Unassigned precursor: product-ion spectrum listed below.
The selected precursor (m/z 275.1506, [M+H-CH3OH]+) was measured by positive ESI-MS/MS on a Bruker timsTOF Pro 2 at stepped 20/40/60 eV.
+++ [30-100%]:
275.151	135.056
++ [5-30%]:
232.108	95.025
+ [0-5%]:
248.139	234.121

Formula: C15H22N4O3
Groups: amide, methoxy, pyrrolidine, pyrazole
Smiles: CNC(=O)C1(COC)CCCN1C(=O)c1cnn(C2CC2)c1
Name: 1-(1-cyclopropyl-1H-pyrazole-4-carbonyl)-2-(methoxymethyl)-N-methylpyrrolidine-2-carboxamide
